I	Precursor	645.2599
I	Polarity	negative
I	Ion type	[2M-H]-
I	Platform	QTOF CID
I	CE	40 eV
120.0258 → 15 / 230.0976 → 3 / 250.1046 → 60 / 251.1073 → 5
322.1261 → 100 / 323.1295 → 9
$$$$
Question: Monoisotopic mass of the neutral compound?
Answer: 323.1333
Question: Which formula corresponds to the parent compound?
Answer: C17H19F2NO3
Question: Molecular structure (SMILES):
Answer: O=C(O)CCN(Cc1cccc(F)c1F)C(=O)C1C2CCCC21
Question: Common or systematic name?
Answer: 3-(1-{bicyclo[3.1.0]hexan-6-yl}-N-[(2,3-difluorophenyl)methyl]formamido)propanoic acid
